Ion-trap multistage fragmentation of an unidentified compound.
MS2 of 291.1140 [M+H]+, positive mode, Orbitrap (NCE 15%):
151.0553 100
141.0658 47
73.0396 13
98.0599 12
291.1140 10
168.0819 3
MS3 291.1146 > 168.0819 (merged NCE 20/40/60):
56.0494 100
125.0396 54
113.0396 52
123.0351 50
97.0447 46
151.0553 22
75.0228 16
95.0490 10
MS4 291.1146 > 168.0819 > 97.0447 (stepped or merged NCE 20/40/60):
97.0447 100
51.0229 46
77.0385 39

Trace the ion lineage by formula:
C15H16FN2O3+ -(C6H5NO2)-> C9H11FNO+ -(C3H5NO)-> C6H6F+
Which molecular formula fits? C15H15FN2O3
What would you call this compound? 1-(6-fluoro-3,4-dihydro-2H-1-benzopyran-4-yl)-3-[(furan-3-yl)methyl]urea
Assigned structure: O=C(NCc1ccoc1)NC1CCOc2ccc(F)cc21
